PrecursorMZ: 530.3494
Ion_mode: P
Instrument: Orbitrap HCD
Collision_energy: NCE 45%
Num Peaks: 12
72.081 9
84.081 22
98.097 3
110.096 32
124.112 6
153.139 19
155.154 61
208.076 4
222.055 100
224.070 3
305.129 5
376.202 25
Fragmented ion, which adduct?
[M+H]+
What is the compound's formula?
C32H43N5O2
Annotate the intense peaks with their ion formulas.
376.202 C23H26N3O2+; 222.055 C14H8NO2+; 155.154 C9H19N2+; 110.096 C7H12N+; 84.081 C5H10N+
Anyone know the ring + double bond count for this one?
14
Based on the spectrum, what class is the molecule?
Benzenoids > Benzene and substituted derivatives > Benzoyl derivatives
Deduced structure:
C1(N2CCCC2)CCN(C(=O)c2ccc(C(=O)N3CCC(N4CCCC4)CC3)cc2Nc2ccccc2)CC1
